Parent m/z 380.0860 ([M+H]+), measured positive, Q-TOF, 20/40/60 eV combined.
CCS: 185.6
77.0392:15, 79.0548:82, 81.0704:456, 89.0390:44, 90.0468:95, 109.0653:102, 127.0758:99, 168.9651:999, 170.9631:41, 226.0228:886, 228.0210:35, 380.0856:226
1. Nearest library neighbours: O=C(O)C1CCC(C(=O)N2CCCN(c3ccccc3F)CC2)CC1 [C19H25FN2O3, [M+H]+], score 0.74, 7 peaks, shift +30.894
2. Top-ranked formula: C18H22BrNO3
3. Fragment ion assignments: 226.0228 C10H13BrN+, 168.9651 C7H6Br+, 127.0758 C7H11O2+, 109.0653 C7H9O+, 90.0468 C7H6+, 89.0390 C7H5+, 81.0704 C6H9+, 79.0548 C6H7+
4. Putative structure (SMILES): O=C(O)C1CCC(C(=O)N(Cc2cccc(Br)c2)C2CC2)CC1
